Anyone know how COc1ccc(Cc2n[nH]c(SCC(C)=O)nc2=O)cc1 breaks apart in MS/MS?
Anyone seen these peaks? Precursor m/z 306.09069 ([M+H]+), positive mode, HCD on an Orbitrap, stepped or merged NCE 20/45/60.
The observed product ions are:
[43.01764, 3%] <C2H3O+>;
[55.01756, 3%] <C3H3O+>;
[55.02879, 3%];
[57.03321, 2%] <C3H5O+>;
[89.00513, 2%] <C3H5OS+>;
[91.05388, 2%] <C7H7+>;
[95.01240, 6%];
[116.01614, 2%];
[121.06446, 41%] <C8H9O+>;
[128.02748, 3%] <C4H6N3S+>;
[133.05208, 2%];
[146.05985, 3%];
[148.07548, 4%];
[156.02231, 23%] <C5H6N3OS+>;
[184.06300, 3%];
[198.03285, 3%] <C7H8N3O2S+>;
[238.06100, 5%];
[264.08010, 4%] <C12H14N3O2S+>;
[306.08993, 100%] <C14H16N3O3S+>
